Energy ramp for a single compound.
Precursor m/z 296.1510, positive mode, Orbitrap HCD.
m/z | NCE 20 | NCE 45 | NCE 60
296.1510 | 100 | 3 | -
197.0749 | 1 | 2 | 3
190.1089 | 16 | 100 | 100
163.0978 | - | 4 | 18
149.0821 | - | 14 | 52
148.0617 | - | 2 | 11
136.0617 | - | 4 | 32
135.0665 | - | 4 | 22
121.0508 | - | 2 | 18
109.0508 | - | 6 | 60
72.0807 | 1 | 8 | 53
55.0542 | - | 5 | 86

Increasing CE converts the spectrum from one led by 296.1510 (C16H18N5O+) to one led by 190.1089 (C9H12N5+).
1. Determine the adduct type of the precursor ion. [M+H]+
2. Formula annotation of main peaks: 190.1089 C9H12N5+; 148.0617 C6H6N5+; 136.0617 C5H6N5+; 121.0508 C5H5N4+; 72.0807 C4H10N+; 55.0542 C4H7+
3. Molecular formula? C16H17N5O
4. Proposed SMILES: CC1(C)CN(c2ncnc3[nH]ncc23)Cc2ccccc2O1
